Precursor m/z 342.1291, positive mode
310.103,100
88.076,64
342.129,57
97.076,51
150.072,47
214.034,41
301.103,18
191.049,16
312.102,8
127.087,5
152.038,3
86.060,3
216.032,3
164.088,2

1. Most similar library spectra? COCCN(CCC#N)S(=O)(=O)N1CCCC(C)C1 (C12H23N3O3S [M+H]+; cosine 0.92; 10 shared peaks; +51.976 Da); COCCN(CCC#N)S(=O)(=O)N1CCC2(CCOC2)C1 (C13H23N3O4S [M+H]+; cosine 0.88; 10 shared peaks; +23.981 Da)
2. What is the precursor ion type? [M+H]+
3. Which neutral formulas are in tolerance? C15H20FN3O3S (+2.6 ppm), C20H17F2NO2 (-2.7 ppm), C9H20ClF4N5O2 (-6.9 ppm); 63 CHNOPSFCl formulas within 10 ppm
4. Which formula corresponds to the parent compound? C15H20FN3O3S
5. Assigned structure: C(COC)N(CCC#N)S(=O)(=O)N1CCc2cc(F)ccc2C1
6. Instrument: Bruker timsTOF Pro 2
7. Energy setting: 20 eV
8. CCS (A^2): 168.3
